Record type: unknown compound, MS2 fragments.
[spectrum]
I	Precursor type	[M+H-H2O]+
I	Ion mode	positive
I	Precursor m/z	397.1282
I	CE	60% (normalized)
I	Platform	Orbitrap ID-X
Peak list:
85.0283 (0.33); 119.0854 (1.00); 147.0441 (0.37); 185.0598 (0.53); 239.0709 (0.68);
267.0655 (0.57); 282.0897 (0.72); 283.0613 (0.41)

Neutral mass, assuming [M+H-H2O]+: 397.1282 + 17.0033 = 414.1315 Da.
Q: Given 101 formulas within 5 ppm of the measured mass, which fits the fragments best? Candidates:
C22H22O8 0.0 ppm, 100%
C12H20F2N6O8 +1.0 ppm, 89%
C15H22N6O6S -1.6 ppm, 100%
Parsimony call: C22H22O8 (0.0 ppm, RDBE 12) beats C15H22N6O6S, which covers the fragments equally but needs more heteroatom kinds.
Assign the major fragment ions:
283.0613 C16H11O5+, loss of C6H10O2
282.0897 C17H14O4+, loss of C5H7O3
267.0655 C16H11O4+, loss of C6H10O3
239.0709 C15H11O3+, loss of C7H10O4
185.0598 C12H9O2+, loss of C10H12O5
Pathway, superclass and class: Shikimates and Phenylpropanoids; Lignans
All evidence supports C22H22O8 with the connectivity O(C)c1cc(C2c3cc4c(cc3C(O)C3COC(=O)C23)OCO4)cc(OC)c1OC.
